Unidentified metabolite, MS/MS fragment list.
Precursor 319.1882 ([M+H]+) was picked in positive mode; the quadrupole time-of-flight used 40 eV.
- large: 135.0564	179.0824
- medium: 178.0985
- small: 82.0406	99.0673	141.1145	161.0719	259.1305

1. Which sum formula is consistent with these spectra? C15H22N6O2
2. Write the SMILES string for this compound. CC1Cc2c(C(=O)NCc3nncn3C(C)C)n[nH]c2C(C)O1
